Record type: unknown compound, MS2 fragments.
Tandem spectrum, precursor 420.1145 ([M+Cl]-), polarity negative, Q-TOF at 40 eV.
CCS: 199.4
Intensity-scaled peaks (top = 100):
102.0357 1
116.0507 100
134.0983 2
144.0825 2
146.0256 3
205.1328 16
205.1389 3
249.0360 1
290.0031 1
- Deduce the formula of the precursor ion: C20H23ClN3O3S-
- Key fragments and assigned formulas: 205.1328 C12H17N2O-; 116.0507 C8H6N-
- What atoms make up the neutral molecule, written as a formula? C20H23N3O3S
- Which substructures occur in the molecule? amide; nitrile; sulfonamide; benzene ring
- Structure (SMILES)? Cc1cc(C)c(NC(=O)CN(C)S(=O)(=O)Cc2ccc(C#N)cc2)c(C)c1
